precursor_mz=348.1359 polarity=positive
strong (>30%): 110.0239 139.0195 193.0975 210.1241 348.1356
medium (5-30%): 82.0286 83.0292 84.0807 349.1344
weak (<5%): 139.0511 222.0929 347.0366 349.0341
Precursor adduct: [M+H]+
Suggest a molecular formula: C17H18FN3O4
Do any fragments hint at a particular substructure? 84.0807 = tetrahydropyridinium (piperidine type)
Give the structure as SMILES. Cc1cc(C(=O)N2CCCC(NC(=O)c3cccc(F)c3O)C2)on1
Instrument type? Bruker timsTOF Pro 2
Energy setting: stepped 20/40/60 eV
Collision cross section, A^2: 179.1
